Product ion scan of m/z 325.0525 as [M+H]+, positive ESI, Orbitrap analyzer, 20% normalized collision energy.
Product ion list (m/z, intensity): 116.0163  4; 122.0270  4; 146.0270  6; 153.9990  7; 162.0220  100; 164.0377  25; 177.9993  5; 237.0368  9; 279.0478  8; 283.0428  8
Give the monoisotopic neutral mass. 324.0450
Assign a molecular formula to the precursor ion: C10H17N2O6S2+
Dominant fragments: 283.0428 C8H15N2O5S2+, 279.0478 C9H15N2O4S2+, 237.0368 C7H13N2O3S2+, 164.0377 C5H10NO3S+, 162.0220 C5H8NO3S+
Formula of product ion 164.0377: C5H10NO3S+
Neutral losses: C2H2O (ketene) to 283.0428, CH2O2 (formic acid (or H2O + CO)) to 279.0478
Formula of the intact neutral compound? C10H16N2O6S2
How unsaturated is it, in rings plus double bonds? 4
Which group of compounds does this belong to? Amino acids, peptides, and analogues
Functional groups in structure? carboxylic acid, amide
Structure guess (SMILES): CC(=O)NC(CSSCC(NC(C)=O)C(=O)O)C(=O)O
Identify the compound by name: N,N'-Diacetyl-L-cystine
